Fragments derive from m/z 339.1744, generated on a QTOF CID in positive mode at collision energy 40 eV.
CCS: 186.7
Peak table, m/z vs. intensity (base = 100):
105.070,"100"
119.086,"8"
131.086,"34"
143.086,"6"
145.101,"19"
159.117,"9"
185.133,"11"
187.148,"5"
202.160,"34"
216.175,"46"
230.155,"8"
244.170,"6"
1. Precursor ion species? [M+H]+
2. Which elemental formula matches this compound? C17H26N2O3S
3. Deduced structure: CNS(=O)(=O)CC(=O)N1CCC(CCc2ccc(C)cc2)CC1
4. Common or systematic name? N-methyl-2-{4-[2-(4-methylphenyl)ethyl]piperidin-1-yl}-2-oxoethane-1-sulfonamide
